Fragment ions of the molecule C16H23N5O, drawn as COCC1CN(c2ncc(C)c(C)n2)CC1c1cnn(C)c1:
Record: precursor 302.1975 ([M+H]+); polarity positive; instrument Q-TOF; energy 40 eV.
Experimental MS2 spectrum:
136.088: 100
95.062: 10
228.125: 8
107.061: 8
135.092: 7
188.118: 6
94.066: 6
Collision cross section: 179.1
